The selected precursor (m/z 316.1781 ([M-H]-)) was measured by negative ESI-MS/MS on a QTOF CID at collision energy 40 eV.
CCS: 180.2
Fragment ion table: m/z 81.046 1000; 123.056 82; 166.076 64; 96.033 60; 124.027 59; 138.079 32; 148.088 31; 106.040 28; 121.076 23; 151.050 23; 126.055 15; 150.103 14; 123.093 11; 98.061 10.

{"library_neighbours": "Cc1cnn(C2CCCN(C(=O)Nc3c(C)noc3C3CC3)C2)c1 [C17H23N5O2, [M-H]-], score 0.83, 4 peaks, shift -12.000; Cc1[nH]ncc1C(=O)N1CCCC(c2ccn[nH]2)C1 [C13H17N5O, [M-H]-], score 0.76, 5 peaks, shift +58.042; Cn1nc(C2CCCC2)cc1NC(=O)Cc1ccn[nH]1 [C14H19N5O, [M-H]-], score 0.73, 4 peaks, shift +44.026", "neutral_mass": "317.1852", "candidate_formulas": "C8H25ClFN9O (-0.3 ppm), C16H23N5O2 (+0.6 ppm), C13H24FN5O3 (-3.0 ppm); 15 CHNOPSFCl formulas within 10 ppm", "formula": "C16H23N5O2", "fragments": "148.088 C8H10N3-, 123.056 C6H7N2O-, 81.046 C4H5N2-", "smiles": "Cc1cnn(C2CCN(C(=O)Nc3c(C)noc3C(C)C)C2)c1"}
